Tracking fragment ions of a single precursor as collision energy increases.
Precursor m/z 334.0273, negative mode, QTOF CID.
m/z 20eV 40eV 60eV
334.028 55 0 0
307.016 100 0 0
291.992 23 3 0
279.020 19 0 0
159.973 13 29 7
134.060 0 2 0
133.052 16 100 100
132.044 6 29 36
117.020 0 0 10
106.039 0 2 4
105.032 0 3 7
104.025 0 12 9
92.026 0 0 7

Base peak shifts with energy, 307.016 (C13H9Cl2N4O-) first, then 133.052 (C6H5N4-) at the top of the ramp.
Adduct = [M-H]-
Formula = C14H11Cl2N5O
Smiles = CN(CC(=O)Nc1ccc(Cl)c(Cl)c1)c1nccnc1C#N
